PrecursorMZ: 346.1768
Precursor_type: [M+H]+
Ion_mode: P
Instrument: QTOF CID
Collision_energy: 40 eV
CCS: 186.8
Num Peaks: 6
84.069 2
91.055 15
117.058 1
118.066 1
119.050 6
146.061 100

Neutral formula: C18H23N3O4. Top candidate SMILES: COc1ccc(CN2CCN(C3(C(=O)O)CCOC3)CC2)cc1C#N.
